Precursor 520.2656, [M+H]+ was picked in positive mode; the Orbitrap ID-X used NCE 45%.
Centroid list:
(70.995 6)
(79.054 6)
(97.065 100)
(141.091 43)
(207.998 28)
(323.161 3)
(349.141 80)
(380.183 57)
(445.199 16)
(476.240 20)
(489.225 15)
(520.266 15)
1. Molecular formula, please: C27H33N7O4
2. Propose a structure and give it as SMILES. CNC(=O)Nc1ccc(-c2nc(N3CC4CCC(C3)O4)c3cnn(C4CCC5(CC4)OCCO5)c3n2)cc1
